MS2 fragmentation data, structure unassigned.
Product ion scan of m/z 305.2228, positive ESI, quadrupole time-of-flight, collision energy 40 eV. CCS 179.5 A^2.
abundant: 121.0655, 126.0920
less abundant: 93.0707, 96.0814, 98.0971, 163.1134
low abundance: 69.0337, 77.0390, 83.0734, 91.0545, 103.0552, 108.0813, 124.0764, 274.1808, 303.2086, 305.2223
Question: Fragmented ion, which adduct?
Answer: [M+H]+
Question: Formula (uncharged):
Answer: C18H28N2O2
Question: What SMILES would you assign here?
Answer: C(=O)(NCCc1ccc(OC(C)C)cc1)C1CCN(C)C1C
